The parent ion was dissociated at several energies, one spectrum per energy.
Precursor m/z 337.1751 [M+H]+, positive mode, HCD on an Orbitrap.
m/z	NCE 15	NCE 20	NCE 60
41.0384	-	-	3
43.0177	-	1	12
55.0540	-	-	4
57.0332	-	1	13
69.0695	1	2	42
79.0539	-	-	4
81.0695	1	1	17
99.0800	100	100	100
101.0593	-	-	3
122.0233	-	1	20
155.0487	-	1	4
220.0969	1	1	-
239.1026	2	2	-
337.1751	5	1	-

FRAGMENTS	122.0233 C6H4NO2+; 99.0800 C6H11O+; 81.0695 C6H9+; 69.0695 C5H9+; 57.0332 C3H5O+; 43.0177 C2H3O+
FORMULA	C17H24N2O5
SMILES	COC(=O)CCCNC(=O)c1ccc(OCC2CCOCC2)nc1
